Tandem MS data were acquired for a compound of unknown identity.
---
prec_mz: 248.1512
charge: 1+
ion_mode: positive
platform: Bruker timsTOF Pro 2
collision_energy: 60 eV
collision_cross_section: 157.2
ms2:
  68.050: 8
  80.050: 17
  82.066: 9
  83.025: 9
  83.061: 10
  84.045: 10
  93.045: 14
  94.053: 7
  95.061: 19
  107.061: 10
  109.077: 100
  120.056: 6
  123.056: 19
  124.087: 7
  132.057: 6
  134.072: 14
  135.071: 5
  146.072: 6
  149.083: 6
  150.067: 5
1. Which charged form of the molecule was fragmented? [M+H]+
2. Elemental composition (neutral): C12H17N5O
3. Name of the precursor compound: 4-methoxy-6-methyl-N-(1,3,5-trimethyl-1H-pyrazol-4-yl)pyrimidin-2-amine
4. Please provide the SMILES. COc1cc(C)nc(Nc2c(C)nn(C)c2C)n1
